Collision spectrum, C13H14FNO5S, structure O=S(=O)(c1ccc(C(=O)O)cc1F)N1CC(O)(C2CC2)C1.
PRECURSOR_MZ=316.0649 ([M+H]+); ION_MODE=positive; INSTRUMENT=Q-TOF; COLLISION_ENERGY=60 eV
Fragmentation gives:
73.008	39
77.039	41	C6H5+
80.050	126	C5H6N+
83.030	999
93.014	45	C6H2F+
93.058	29	C6H7N+
94.066	373
99.025	101
103.002	31
127.019	113
130.996	40	C5H4FOS+
139.020	51	C7H4FO2+
CCS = 167.7
